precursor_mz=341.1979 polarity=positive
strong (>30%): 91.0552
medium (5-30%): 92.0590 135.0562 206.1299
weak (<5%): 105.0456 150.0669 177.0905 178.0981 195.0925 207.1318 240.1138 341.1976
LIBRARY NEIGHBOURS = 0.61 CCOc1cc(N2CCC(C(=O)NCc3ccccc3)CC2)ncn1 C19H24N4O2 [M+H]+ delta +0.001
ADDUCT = [M+H]+
CANDIDATE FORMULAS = C19H24N4O2 (+2.1 ppm), C9H25FN10OS (-3.3 ppm), C18H29ClN2O2 (-3.3 ppm), C16H28N4O2S (-7.9 ppm), C17H23F3N4 (+9.2 ppm); 39 CHNOPSFCl formulas within 10 ppm
FORMULA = C19H24N4O2
SMILES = CCN(CC)C(=O)CNc1ccnc(C(=O)NCc2ccccc2)c1
INSTRUMENT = Bruker timsTOF Pro 2
COLLISION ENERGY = 40 eV
CCS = 195.0
